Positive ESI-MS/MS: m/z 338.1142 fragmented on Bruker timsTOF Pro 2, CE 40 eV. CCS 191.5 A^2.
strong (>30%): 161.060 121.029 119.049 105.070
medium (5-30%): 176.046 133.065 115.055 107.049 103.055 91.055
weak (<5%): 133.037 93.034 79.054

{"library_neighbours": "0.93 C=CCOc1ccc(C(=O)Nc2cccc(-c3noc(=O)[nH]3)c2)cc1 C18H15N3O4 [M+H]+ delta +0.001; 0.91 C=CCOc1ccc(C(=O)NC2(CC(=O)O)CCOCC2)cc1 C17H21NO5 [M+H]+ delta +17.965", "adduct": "[M+H]+", "neutral_mass": "337.1063", "formula": "C18H15N3O4", "precursor_ion": "C18H16N3O4+", "fragments": "176.046 C8H6N3O2+, 161.060 C10H9O2+, 133.065 C9H9O+, 121.029 C7H5O2+, 119.049 C8H7O+, 115.055 C9H7+, 105.070 C8H9+, 91.055 C7H7+", "smiles": "C=CCOc1ccc(C(=O)Nc2ccc(-c3noc(=O)[nH]3)cc2)cc1"}
